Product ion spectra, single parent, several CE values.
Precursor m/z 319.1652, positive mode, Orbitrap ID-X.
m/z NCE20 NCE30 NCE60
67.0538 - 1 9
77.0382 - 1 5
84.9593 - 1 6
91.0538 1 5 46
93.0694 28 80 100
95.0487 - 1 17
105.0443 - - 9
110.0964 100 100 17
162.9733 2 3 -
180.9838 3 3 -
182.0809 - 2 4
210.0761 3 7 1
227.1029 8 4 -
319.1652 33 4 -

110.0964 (C7H12N+) dominates at low energy and 93.0694 (C7H9+) at high energy.
Adduct: [M+H]+
Fragments: 110.0964 C7H12N+, 95.0487 C6H7O+, 93.0694 C7H9+, 91.0538 C7H7+
Formula: C17H22N2O4
Smiles: COc1cc(NC(=O)N2C3C=CCC2CC3)cc(OC)c1OC
